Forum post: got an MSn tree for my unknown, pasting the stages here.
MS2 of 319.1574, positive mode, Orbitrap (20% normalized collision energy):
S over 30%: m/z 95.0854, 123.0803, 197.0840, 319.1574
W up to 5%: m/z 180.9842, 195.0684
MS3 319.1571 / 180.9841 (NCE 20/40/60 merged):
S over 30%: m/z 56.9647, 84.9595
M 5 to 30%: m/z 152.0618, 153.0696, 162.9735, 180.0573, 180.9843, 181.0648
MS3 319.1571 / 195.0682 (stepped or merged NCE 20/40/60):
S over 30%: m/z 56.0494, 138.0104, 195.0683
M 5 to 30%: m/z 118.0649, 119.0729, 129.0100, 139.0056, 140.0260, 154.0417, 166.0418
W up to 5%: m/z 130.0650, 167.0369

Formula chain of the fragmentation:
C18H24ClN2O+, minus C8H12O gives C10H12ClN2+
adduct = [M+H]+
formula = C18H23ClN2O
smiles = O=C(C1CC2CCC1C2)N1CCN(c2cccc(Cl)c2)CC1
